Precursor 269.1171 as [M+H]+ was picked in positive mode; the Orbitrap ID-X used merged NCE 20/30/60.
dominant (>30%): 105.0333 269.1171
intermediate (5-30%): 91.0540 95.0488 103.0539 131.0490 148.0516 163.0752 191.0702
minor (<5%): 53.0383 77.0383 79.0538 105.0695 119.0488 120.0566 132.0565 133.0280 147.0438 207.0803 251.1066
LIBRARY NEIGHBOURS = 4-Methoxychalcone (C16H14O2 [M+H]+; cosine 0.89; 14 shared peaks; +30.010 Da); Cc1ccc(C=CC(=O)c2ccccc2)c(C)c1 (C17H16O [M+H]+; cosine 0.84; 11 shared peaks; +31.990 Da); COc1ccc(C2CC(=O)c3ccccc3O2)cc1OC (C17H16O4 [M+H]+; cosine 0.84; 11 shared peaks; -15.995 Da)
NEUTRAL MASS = 268.1099
FORMULA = C17H16O3
GROUPS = ketone; methoxy; benzene ring
SMILES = c1ccccc1C(=O)C=Cc1ccc(OC)c(OC)c1
NAME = 3,4-Dimethoxychalcone
